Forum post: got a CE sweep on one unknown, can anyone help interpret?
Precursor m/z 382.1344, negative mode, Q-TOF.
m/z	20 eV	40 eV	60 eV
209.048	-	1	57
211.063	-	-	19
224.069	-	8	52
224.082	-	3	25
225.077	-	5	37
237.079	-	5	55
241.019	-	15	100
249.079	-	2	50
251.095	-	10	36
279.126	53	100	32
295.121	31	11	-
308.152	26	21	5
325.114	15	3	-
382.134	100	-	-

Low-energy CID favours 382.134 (C19H20N5O2S-), whereas high-energy CID favours 241.019 (C11H5N4OS-).
1. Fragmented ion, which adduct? [M-H]-
2. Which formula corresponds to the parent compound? C19H21N5O2S
3. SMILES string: CNC(=O)CSc1nc2nn(-c3ccccc3)c(=O)c-2c2n1CCCCC2
